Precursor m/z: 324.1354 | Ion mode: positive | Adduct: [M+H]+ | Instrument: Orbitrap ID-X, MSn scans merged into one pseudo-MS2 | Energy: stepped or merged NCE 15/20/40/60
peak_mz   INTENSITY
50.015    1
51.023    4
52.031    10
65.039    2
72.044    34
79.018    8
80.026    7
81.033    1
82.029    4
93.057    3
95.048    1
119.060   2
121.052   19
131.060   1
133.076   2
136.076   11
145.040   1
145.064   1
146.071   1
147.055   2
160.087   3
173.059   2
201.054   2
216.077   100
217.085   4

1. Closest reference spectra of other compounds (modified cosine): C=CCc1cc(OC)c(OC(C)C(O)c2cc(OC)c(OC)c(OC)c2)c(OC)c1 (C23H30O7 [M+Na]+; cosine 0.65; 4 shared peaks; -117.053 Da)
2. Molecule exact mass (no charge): 323.1270
3. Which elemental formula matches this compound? C18H17N3O3
4. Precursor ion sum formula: C18H18N3O3+
5. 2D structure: c1(-c2nc(C#N)c(N(C)C)o2)ccc(COc2ccccc2C)o1
